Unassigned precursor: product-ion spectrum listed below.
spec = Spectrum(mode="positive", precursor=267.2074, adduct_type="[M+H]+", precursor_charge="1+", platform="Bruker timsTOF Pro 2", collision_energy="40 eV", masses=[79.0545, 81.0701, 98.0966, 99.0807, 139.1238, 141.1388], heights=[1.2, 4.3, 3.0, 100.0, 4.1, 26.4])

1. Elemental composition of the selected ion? C15H27N2O2+
2. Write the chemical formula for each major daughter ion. 141.1388 C8H17N2+; 139.1238 C8H15N2+; 99.0807 C6H11O+; 81.0701 C6H9+
3. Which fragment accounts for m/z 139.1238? C8H15N2+
4. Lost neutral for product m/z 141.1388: C7H10O2
5. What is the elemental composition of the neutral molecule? C15H26N2O2
6. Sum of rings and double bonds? 4
7. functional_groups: amide, tertiary amine, piperidine, piperazine
8. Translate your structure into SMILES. CC1(C(=O)N2CCN3CCCCC3C2)CCCCO1
